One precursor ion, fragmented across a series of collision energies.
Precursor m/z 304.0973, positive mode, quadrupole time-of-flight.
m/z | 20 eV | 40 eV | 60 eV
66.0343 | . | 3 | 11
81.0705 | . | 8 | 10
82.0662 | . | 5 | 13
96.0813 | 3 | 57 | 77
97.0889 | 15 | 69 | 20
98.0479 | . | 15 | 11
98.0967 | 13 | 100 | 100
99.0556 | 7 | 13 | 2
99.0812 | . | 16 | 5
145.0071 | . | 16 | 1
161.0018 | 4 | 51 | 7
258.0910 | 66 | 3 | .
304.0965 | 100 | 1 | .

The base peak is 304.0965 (C11H18N3O5S+) when the collision energy is low and 98.0967 (C6H12N+) when it is high.
- Precursor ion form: [M+H]+
- Which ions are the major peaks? 258.0910 C10H16N3O3S+; 161.0018 C4H5N2O3S+; 145.0071 C4H5N2O2S+; 99.0812 C6H11O+; 99.0556 C4H7N2O+; 98.0967 C6H12N+; 98.0479 C4H6N2O+; 97.0889 C6H11N+
- Suggest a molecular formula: C11H17N3O5S
- What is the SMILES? CCC1(C(=O)O)CCCN1S(=O)(=O)c1c(N)noc1C
